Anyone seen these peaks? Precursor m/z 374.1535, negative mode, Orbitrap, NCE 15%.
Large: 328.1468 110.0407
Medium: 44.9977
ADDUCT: [M+HCOO]-
CANDIDATE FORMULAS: C20H24ClNO (+2.0 ppm), C12H28ClN3O3S (+4.0 ppm), C18H20FN3O2 (+4.1 ppm); 21 CHNOPSFCl formulas within 5 ppm
FORMULA: C18H20FN3O2
FRAGMENTS: 328.1468 C18H19FN3O2-, 110.0407 C6H5FN-
RDBE: 10
SMILES: COc1ccccc1N1CCC(NC(=O)Nc2cccc(F)c2)C1
